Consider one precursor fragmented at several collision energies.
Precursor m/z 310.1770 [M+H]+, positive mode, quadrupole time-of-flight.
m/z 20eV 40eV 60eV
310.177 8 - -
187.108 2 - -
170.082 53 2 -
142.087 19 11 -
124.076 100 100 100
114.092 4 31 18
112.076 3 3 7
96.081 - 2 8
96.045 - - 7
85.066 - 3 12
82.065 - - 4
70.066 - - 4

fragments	170.082 C8H12NO3+; 142.087 C7H12NO2+; 124.076 C7H10NO+; 114.092 C6H12NO+; 85.066 C5H9O+
formula	C15H23N3O4
name	N-[(2-ethyl-4-methyl-1,3-oxazol-5-yl)methyl]-2-(3-hydroxy-2-oxoazepan-1-yl)acetamide
smiles	CCc1nc(C)c(CNC(=O)CN2CCCCC(O)C2=O)o1
